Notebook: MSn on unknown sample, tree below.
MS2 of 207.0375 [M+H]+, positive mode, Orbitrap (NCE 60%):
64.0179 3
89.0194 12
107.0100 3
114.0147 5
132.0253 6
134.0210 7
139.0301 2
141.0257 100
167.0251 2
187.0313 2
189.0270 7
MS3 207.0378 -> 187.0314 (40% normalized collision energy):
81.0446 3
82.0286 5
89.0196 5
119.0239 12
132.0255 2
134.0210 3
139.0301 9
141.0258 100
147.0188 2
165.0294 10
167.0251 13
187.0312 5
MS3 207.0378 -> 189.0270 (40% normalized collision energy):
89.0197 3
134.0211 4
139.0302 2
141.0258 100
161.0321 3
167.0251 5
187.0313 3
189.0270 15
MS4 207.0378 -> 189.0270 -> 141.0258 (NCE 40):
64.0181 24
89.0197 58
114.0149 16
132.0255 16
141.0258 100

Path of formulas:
C7H6F3N2O2+ -(FH)-> C7H5F2N2O2+
C7H6F3N2O2+ -(H2O)-> C7H4F3N2O+ -(CHFO)-> C6H3F2N2+
{"formula": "C7H5F3N2O2", "smiles": "Nc1nccc(C(F)(F)F)c1C(=O)O", "name": "2-AMINO-4-(TRIFLUOROMETHYL)NICOTINIC ACID"}
